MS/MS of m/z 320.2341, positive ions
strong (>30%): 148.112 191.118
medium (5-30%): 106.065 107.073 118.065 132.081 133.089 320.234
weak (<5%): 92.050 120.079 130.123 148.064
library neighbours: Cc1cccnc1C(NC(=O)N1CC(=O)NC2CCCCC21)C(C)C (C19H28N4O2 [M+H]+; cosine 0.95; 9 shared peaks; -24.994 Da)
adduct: [M+H]+
neutral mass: 319.2260
candidate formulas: C16H34NO3P (-2.5 ppm), C18H29N3O2 (+2.7 ppm), C17H34ClNO2 (-3.1 ppm), C11H26FN9O (+7.5 ppm); 10 CHNOPSFCl formulas within 10 ppm
formula: C18H29N3O2
smiles: CCC1(C)CN(C(=O)NC(c2ncccc2C)C(C)C)CCO1
instrument: Bruker timsTOF Pro 2
collision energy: 20/40/60 eV combined
ccs: 180.3
